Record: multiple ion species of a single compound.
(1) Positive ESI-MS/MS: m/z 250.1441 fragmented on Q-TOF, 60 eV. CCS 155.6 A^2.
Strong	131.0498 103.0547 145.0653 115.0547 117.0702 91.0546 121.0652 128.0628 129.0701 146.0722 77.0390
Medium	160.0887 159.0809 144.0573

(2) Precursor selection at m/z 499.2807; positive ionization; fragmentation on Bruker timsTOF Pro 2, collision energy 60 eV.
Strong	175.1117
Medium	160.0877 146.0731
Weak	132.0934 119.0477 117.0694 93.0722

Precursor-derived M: 249.1368 from 250.1441 as [M+H]+; 249.1367 from 499.2807 as [2M+H]+.
Which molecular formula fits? C14H19NO3. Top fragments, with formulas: from the [M+H]+ precursor, 145.0653 C10H9O+; 131.0498 C9H7O+; 117.0702 C9H9+; 115.0547 C9H7+; 103.0547 C8H7+. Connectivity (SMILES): COc1ccc2c(c1)CCCC2CNC(=O)CO.
